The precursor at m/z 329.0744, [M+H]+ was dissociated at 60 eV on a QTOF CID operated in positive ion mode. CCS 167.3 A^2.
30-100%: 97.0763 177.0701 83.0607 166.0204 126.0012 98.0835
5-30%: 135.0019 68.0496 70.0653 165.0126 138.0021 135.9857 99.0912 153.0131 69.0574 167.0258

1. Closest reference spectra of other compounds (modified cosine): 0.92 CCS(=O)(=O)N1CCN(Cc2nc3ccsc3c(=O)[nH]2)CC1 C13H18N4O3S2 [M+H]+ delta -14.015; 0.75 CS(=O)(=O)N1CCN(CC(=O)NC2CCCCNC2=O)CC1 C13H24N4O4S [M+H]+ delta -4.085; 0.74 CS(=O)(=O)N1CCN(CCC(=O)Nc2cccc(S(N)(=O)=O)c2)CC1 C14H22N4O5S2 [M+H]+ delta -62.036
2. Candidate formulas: C12H16N4O3S2 (+2.3 ppm), C21H13O2P (+5.5 ppm), C13H17N2O4PS (+7.5 ppm), C9H18Cl2N6OS (+9.6 ppm); 93 CHNOPSFCl formulas within 10 ppm
3. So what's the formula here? C12H16N4O3S2
4. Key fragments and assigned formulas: 177.0701 C6H13N2O2S+; 166.0204 C7H6N2OS+; 135.0019 C6H3N2S+; 97.0763 C5H9N2+; 83.0607 C4H7N2+
5. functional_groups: tertiary amine; sulfonamide; piperazine; thiophene; pyrimidine
6. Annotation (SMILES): CS(=O)(=O)N1CCN(Cc2nc3ccsc3c(=O)[nH]2)CC1
